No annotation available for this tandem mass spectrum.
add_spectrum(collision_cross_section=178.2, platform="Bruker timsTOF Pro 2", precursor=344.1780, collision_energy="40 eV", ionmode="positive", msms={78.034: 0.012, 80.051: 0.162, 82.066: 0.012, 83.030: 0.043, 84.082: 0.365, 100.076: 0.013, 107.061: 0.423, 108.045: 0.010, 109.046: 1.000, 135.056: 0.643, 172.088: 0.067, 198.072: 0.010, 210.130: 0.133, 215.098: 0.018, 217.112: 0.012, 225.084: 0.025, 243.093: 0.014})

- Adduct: [M+H]+
- Neutral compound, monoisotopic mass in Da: 343.1696
- Parent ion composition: C19H23FN3O2+
- Fragment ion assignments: 210.130 C12H17FNO+; 109.046 C7H6F+; 84.082 C5H10N+
- Precursor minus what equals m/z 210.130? C7H6N2O
- Any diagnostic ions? 109.046 = fluorobenzyl; 84.082 = tetrahydropyridinium (piperidine type)
- Elemental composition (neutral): C19H22FN3O2
- Structure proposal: c1(C2CC2)n[nH]cc1C(=O)N1CCCC(OCc2ccccc2F)C1
